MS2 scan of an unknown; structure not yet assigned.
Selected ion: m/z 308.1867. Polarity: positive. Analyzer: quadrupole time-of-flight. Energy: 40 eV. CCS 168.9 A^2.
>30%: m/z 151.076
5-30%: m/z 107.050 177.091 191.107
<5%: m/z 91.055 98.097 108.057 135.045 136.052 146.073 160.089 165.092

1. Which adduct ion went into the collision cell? [M+H]+
2. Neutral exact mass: 307.1784
3. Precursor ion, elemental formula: C17H26NO4+
4. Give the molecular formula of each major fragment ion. 191.107 C12H15O2+, 177.091 C11H13O2+, 160.089 C11H12O+, 151.076 C9H11O2+, 146.073 C10H10O+, 108.057 C7H8O+, 107.050 C7H7O+, 98.097 C6H12N+
5. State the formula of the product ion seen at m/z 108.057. C7H8O+
6. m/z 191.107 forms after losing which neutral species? C5H11NO2
7. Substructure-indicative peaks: 107.050 = hydroxybenzyl; 91.055 = benzyl/tropylium
8. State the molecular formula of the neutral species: C17H25NO4
9. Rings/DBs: 6
10. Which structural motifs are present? carboxylic acid, methoxy, tertiary amine, benzene ring, piperidine
11. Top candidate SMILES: COc1ccc(CCC2CCCCN2CC(=O)O)cc1OC
12. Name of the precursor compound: 2-{2-[2-(3,4-dimethoxyphenyl)ethyl]piperidin-1-yl}acetic acid
